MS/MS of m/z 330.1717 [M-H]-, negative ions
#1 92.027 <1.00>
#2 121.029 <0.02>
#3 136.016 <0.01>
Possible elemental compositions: C19H25NO4 (+1.9 ppm), C17H27F2NOS (+2.5 ppm), C13H27F2NO6 (-5.0 ppm), C12H22FN7O3 (+6.5 ppm), C10H24F3N7S (+7.2 ppm); 27 CHNOPSFCl formulas within 10 ppm. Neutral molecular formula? C19H25NO4. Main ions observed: 92.027 C6H4O-. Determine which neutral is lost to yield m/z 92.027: C13H20NO3. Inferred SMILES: CC1(C)CC2CC(C)(CN2C(=O)COC(=O)c2ccc(O)cc2)C1. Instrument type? Bruker timsTOF Pro 2. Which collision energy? 60 eV. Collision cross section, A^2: 183.8.
